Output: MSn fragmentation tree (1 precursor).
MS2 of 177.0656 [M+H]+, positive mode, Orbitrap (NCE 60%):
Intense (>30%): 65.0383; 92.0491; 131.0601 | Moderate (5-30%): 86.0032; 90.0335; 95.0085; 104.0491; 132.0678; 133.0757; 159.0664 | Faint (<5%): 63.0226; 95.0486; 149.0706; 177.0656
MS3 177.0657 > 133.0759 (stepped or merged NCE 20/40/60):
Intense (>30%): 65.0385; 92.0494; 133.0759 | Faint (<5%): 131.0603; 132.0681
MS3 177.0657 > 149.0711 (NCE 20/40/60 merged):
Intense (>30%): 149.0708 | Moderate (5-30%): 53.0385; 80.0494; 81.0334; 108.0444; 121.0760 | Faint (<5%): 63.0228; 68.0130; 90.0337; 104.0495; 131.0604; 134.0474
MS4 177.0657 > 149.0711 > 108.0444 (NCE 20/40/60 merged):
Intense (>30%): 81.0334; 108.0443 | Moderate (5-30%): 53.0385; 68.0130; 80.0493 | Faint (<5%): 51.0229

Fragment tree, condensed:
C9H9N2O2+ -(CO2)-> C8H9N2+
C9H9N2O2+ -(CO)-> C8H9N2O+ -(C2H3N)-> C6H6NO+
- Identify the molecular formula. C9H8N2O2
- Any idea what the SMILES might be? Cc1nc2ccc(C(=O)O)cc2[nH]1
